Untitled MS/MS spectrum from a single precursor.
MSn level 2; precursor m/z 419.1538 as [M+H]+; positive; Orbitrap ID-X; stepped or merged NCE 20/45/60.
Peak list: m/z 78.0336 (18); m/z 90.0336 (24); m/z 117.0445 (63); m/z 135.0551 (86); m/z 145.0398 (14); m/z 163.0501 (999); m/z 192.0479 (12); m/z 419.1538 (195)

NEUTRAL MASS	418.1463
PRECURSOR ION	C23H23N4O2S+
FRAGMENTS	117.0445 C7H5N2+
FORMULA	C23H22N4O2S
RDBE	15
GROUPS	amide, methoxy, benzene ring, pyridine, piperidine, imidazole, thiazole
SMILES	COc1ccccc1-c1csc(C2CCN(C(=O)c3cn4ccccc4n3)CC2)n1
